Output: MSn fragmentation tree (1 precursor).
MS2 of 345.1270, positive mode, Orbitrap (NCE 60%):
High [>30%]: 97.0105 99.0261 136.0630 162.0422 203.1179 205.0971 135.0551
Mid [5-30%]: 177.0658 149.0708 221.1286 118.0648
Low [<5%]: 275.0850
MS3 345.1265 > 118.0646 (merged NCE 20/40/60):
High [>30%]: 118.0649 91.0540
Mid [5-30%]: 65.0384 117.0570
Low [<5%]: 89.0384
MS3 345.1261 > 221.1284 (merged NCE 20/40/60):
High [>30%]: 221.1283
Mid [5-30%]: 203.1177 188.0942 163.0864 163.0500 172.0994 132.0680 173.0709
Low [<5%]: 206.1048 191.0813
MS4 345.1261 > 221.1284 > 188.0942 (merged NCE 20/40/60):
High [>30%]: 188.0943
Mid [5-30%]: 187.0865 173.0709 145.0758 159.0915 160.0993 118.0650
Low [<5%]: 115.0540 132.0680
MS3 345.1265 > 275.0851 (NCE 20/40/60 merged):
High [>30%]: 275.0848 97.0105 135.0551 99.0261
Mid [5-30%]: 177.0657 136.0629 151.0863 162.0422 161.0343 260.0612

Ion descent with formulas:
C18H21N2O3S+ -(C10H13NO3S)-> C8H8N+
C18H21N2O3S+ -(C6H4OS)-> C12H17N2O2+ -(CH5O)-> C11H12N2O+
C18H21N2O3S+ -(C4H6O)-> C14H15N2O2S+
- What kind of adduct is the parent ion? [M+H]+
- Formula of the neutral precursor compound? C18H20N2O3S
- Compound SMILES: CN1C(=O)C(C)(C)COc2ccc(NC(=O)Cc3cccs3)cc21
